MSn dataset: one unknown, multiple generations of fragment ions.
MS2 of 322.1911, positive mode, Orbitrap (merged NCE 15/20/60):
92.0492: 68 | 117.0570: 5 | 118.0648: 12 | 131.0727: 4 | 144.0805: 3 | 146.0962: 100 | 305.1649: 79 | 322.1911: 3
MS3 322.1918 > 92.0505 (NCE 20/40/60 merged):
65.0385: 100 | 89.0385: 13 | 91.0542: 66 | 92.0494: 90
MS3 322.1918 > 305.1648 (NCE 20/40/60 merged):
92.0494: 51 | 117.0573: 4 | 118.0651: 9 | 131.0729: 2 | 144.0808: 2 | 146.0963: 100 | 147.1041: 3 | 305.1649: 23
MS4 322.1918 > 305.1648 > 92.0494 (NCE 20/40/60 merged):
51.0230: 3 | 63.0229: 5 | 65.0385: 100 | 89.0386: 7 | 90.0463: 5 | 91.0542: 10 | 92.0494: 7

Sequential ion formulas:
C20H24N3O+ -(H3N)-> C20H21N2O+ -(C14H15NO)-> C6H6N+
1. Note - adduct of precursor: [M+H]+
2. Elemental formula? C20H23N3O
3. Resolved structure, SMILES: NC1c2ccccc2CC1NC(=O)C1(c2cccnc2)CCCC1
